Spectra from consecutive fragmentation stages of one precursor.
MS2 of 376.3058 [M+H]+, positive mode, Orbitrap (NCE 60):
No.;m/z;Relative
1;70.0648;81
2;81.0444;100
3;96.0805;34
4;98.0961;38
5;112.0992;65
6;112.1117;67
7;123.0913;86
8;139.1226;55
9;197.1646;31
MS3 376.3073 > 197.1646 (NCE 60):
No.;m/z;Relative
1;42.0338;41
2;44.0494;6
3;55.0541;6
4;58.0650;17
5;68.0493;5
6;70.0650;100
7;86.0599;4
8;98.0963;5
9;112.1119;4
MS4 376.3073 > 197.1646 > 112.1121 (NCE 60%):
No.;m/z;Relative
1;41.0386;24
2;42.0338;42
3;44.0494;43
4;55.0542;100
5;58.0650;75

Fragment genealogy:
C21H38N5O+ -(C10H17N3)-> C11H21N2O+ -(C4H7NO)-> C7H14N+
1. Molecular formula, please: C21H37N5O
2. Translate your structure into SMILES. CC(C(=O)N1CCCCCC1)N1CCCN(Cc2nccn2C(C)C)CC1
